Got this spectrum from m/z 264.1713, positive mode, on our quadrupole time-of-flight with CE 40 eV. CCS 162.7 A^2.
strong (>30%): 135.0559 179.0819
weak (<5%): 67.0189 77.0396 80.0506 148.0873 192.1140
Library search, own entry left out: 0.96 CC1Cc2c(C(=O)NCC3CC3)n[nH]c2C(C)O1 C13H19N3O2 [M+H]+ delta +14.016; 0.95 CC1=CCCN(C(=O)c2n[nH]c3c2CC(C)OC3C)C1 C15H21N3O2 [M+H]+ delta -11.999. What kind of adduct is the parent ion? [M+H]+. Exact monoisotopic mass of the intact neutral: 263.1634. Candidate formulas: C7H21N9S (-0.1 ppm), C14H21N3O2 (+2.5 ppm), C12H26NO3P (-3.8 ppm), C9H22ClN7 (+5.7 ppm), C7H18FN9O (+8.3 ppm); 7 CHNOPSFCl formulas within 10 ppm. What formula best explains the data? C14H21N3O2. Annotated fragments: 179.0819 C9H11N2O2+, 135.0559 C7H7N2O+. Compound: rac-(5R,7S)-N-(cyclopropylmethyl)-N,5,7-trimethyl-1H,4H,5H,7H-pyrano[3,4-c]pyrazole-3-carboxamide. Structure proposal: CC1Cc2c(C(=O)N(C)CC3CC3)n[nH]c2C(C)O1.
